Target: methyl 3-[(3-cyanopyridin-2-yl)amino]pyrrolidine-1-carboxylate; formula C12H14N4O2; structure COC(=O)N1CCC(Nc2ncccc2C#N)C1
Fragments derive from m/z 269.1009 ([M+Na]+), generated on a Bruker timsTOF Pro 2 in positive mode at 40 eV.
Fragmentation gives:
ProductMz	121.077	92.048	108.044	136.062	91.055	105.075	92.050	160.094	93.072	147.093	152.105	183.070
abundance	100	13	13	8	8	8	8	7	5	4	3	3
